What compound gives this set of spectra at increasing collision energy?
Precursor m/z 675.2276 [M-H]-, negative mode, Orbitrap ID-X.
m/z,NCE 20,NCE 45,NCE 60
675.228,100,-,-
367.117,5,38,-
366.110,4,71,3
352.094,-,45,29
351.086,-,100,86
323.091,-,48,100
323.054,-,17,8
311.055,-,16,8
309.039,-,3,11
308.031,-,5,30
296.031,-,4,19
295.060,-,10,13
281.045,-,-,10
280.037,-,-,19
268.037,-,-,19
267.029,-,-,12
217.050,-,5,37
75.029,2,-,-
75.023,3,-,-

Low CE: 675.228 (C33H39O15-) most intense. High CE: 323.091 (C19H15O5-) most intense.
Peak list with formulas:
367.117 C21H19O6-, 366.110 C21H18O6-, 352.094 C20H16O6-, 351.086 C20H15O6-, 323.091 C19H15O5-, 323.054 C18H11O6-, 311.055 C17H11O6-, 309.039 C17H9O6-
Which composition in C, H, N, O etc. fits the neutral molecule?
C33H40O15
What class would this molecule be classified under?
Phenylpropanoids and polyketides > Flavonoids > Flavonoid glycosides
Pathway/superclass/class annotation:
Shikimates and Phenylpropanoids / Flavonoids
Write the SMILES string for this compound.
COc1ccc(-c2oc3c(CC=C(C)C)c(O)cc(O)c3c(=O)c2OC2OC(C)C(O)C(O)C2OC2OC(CO)C(O)C(O)C2O)cc1
Identity:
Sagittatoside A
